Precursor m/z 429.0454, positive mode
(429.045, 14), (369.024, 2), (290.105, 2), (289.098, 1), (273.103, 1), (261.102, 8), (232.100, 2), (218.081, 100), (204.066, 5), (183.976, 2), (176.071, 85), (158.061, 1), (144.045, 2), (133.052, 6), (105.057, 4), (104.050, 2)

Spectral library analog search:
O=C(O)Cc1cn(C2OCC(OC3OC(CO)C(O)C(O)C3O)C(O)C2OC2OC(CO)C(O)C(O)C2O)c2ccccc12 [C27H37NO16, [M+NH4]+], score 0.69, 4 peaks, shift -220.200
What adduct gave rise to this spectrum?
[M+H]+
Write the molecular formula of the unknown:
C20H17BrN2O4
SMILES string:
COC(=O)c1cc(OCC(=O)Nc2ccc(Br)cc2)c2cc(C)ccc2n1
Instrument:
Orbitrap ID-X
CE:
stepped or merged NCE 20/30/60
